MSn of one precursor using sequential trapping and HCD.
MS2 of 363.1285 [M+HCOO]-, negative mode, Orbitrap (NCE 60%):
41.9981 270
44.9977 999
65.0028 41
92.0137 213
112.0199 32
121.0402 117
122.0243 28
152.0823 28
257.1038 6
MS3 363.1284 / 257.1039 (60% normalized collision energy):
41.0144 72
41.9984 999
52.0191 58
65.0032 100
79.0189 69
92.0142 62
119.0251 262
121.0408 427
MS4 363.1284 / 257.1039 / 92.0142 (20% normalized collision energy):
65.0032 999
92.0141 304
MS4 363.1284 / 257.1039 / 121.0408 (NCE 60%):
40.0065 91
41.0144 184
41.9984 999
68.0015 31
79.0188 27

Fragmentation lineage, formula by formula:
C14H18F3N4O4-, minus CH5F3O2 gives C13H13N4O2-, minus C8H11N3O gives C5H2NO-
C14H18F3N4O4-, minus CH5F3O2 gives C13H13N4O2-, minus C7H8N2O gives C6H5N2O-
formula: C13H17F3N4O2
smiles: CC(C(=O)N1CC(C(N)=O)C(C(F)(F)F)C1)c1cnn(C)c1
